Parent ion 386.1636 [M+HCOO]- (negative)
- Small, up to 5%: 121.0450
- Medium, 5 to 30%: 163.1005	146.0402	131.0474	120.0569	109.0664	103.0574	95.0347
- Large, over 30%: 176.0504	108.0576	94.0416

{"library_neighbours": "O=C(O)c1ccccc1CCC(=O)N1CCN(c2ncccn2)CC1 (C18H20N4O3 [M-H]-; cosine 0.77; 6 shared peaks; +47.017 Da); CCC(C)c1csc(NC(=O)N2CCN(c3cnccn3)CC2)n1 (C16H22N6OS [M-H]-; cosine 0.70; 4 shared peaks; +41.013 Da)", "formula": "C18H20FN5O", "rdbe": "11", "smiles": "O=C(NC1CC1c1ccc(F)cc1)N1CCN(c2cnccn2)CC1", "instrument": "Bruker timsTOF Pro 2", "collision_energy": "60 eV", "ccs": "198.9"}
